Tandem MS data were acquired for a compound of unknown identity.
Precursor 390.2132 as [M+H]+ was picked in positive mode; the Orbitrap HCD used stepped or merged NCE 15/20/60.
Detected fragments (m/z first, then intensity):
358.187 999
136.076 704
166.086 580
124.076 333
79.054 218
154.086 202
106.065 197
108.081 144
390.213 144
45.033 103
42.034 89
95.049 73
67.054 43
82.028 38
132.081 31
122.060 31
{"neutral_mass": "389.2063", "precursor_ion": "C19H28N5O4+", "fragments": "358.187 C18H24N5O3+; 166.086 C9H12NO2+; 154.086 C8H12NO2+; 136.076 C8H10NO+; 124.076 C7H10NO+", "neutral_losses": "CH4O (methanol) to 358.187", "formula": "C19H27N5O4", "rdbe": "9", "groups": "methoxy, secondary amine, pyridine, pyrrolidine, pyrimidine", "smiles": "COCc1cnc(OC)c(CNC2CCN(c3cc(=O)n(C)c(=O)n3C)C2)c1"}
